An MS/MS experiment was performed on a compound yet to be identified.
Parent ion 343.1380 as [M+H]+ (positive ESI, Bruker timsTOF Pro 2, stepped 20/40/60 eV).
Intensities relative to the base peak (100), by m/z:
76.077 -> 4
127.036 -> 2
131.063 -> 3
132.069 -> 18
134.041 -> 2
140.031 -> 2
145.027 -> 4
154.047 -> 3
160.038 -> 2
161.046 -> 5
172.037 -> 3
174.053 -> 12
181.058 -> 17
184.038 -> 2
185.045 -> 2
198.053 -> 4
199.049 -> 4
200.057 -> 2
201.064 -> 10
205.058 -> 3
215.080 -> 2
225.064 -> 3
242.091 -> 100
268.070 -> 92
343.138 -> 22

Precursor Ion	C15H18F3N4O2+
Formula	C15H17F3N4O2
Rdbe	8
Smiles	Cc1cc(NC(=O)NC(C)CO)n(-c2cccc(C(F)(F)F)c2)n1
Name	3-[(2S)-1-hydroxypropan-2-yl]-1-{3-methyl-1-[3-(trifluoromethyl)phenyl]-1H-pyrazol-5-yl}urea
